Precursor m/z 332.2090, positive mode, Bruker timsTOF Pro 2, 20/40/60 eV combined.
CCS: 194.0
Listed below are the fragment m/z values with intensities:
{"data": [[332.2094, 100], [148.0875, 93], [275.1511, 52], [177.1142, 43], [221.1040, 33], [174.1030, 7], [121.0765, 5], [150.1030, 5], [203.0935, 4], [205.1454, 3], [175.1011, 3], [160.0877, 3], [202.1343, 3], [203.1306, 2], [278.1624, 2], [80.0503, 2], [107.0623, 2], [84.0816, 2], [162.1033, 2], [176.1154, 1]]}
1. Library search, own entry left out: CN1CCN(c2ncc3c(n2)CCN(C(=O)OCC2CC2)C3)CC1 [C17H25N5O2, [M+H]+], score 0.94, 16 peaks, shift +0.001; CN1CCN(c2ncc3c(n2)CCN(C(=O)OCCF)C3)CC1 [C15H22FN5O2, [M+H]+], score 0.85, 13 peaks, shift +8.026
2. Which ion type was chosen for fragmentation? [M+H]+
3. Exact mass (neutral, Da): 331.2008
4. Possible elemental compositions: C15H30N3O3P (-2.3 ppm), C17H25N5O2 (+2.7 ppm), C14H29N5O2S (-7.5 ppm); 16 CHNOPSFCl formulas within 10 ppm
5. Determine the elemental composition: C17H25N5O2
6. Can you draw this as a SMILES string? CN1CCN(c2ncc3c(n2)CCN(C(=O)OC2CCC2)C3)CC1
